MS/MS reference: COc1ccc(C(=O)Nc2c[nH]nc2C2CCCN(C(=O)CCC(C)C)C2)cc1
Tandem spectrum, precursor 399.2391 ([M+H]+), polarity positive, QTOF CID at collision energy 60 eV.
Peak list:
- <77.039, 0.15> = C6H5+
- <79.054, 0.02> = C6H7+
- <92.026, 0.08> = C4H2N3+
- <107.050, 0.15> = C7H7O+
- <121.065, 0.02> = C8H9O+
- <135.045, 1.00> = C8H7O2+
CCS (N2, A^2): 201.5
